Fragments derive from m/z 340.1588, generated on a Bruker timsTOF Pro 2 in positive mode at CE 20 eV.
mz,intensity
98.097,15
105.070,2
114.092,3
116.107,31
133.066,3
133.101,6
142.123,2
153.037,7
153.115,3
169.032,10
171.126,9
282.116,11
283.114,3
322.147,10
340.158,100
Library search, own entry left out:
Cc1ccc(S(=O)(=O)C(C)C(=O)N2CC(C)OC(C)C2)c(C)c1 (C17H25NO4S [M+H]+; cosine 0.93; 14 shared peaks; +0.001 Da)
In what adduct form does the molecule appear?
[M+H]+
Possible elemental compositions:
C13H24F2N3O3P (-2.4 ppm), C17H25NO4S (+3.2 ppm), C15H22FN5OS (-4.1 ppm), C18H26FNS2 (+7.2 ppm), C14H27ClFN3OS (-9.5 ppm); 41 CHNOPSFCl formulas within 10 ppm
Which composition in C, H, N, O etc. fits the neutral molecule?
C17H25NO4S
Which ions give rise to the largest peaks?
282.116 C14H20NO3S+; 116.107 C6H14NO+; 98.097 C6H12N+
RDBE:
6
Present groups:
amide, sulfone, benzene ring, morpholine
What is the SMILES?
Cc1ccc(S(=O)(=O)C(C)C(=O)N2CC(C)OC(C)C2)cc1C
